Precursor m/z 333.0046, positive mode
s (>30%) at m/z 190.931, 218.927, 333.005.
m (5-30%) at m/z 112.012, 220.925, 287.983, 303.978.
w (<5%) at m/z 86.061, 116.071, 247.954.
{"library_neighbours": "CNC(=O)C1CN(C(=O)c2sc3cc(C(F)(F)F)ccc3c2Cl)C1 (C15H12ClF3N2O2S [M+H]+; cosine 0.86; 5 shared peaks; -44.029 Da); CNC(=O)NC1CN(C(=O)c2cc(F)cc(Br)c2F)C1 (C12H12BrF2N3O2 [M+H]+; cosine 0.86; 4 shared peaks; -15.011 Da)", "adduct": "[M+H]+", "neutral_mass": "331.9972", "formula": "C12H11BrF2N2O2", "fragments": "303.978 C11H9BrF2NO2+; 287.983 C11H9BrF2NO+; 218.927 C7H2BrF2O+; 190.931 C6H2BrF2+; 112.012 C6H2F2+", "smiles": "CC1(C(N)=O)CN(C(=O)c2cc(F)cc(Br)c2F)C1", "instrument": "Bruker timsTOF Pro 2", "collision_energy": "stepped 20/40/60 eV", "ccs": "162.2"}
